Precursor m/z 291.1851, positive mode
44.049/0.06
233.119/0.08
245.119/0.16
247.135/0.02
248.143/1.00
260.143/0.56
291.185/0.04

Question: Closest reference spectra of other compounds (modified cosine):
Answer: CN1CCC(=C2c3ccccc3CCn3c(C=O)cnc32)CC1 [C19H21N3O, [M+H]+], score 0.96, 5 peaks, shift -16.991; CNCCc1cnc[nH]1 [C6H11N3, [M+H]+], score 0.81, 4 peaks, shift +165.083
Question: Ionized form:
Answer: [M+H]+
Question: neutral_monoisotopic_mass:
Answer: 290.1783
Question: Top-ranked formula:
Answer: C20H22N2
Question: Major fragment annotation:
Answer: 260.143 C19H18N+; 248.143 C18H18N+; 245.119 C18H15N+; 233.119 C17H15N+; 44.049 C2H6N+
Question: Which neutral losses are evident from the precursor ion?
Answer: CH5N (methylamine) to 260.143
Question: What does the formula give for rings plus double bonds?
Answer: 11
Question: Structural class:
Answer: Benzocycloheptapyridines
Question: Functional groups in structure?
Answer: tertiary amine; benzene ring; pyridine
Question: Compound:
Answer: Azatadine
Question: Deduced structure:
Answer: CN1CCC(=C2c3ccccc3CCc3cccnc32)CC1
Question: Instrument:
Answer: Orbitrap ID-X
Question: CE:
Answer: NCE 30%
